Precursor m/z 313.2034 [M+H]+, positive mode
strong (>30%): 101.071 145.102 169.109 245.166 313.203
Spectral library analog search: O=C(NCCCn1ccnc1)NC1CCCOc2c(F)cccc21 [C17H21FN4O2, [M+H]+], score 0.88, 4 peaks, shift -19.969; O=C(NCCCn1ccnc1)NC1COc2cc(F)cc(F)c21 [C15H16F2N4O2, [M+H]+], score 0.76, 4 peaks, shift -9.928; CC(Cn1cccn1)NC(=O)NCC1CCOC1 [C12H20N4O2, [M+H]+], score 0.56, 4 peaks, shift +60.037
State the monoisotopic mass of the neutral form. 312.1950
Formulas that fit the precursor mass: C16H29N2O2P (-1.7 ppm), C8H25FN10S (-2.3 ppm), C18H24N4O (+3.6 ppm), C8H22F2N10O (+4.8 ppm); 18 CHNOPSFCl formulas within 10 ppm
State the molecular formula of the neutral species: C18H24N4O
Write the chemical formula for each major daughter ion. 245.166 C15H21N2O+, 145.102 C11H13+, 101.071 C4H9N2O+
Please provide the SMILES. n1(CCCNC(=O)NC2c3cc(C)ccc3CC2C)ccnc1
Instrument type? Bruker timsTOF Pro 2
Which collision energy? 20 eV
CCS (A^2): 175.7
